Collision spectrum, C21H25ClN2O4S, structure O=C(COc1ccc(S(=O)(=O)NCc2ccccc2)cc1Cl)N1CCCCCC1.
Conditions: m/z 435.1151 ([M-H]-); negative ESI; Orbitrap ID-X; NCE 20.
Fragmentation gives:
abundant [>30%] at m/z 435.1153 [C21H24ClN2O4S-].
less abundant [5-30%] at m/z 168.0119 [C7H6NO2S-],295.0071.
low abundance [<5%] at m/z 44.9979.
